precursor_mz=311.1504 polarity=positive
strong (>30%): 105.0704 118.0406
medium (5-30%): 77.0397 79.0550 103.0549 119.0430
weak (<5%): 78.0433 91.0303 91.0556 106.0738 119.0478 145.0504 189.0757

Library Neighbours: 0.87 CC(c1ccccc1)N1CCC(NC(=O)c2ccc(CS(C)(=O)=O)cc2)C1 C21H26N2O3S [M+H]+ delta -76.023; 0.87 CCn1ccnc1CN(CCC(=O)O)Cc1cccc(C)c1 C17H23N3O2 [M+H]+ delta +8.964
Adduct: [M+H]+
Neutral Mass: 310.1430
Formula: C17H18N4O2
Fragments: 118.0406 C6H4N3+; 105.0704 C8H9+; 103.0549 C8H7+; 79.0550 C6H7+; 77.0397 C6H5+
Groups: amide, alcohol, benzene ring, pyridine, imidazole
Smiles: [nH]1cnc2ccc(C(=O)N(CCO)CCc3ccccc3)nc12
Instrument: Bruker timsTOF Pro 2
Collision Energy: 60 eV
Ccs: 168.6
